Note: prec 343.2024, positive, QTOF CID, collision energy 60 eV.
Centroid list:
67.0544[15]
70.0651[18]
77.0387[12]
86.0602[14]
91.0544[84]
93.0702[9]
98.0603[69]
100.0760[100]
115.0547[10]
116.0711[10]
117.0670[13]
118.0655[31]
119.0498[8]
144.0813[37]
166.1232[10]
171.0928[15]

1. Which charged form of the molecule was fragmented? [M+H]+
2. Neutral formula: C20H26N2O3
3. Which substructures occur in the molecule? alcohol, tertiary amine, benzene ring, morpholine
4. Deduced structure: c1cc(-c2cc(CN3CCOCC3C3CCCC3O)on2)ccc1C
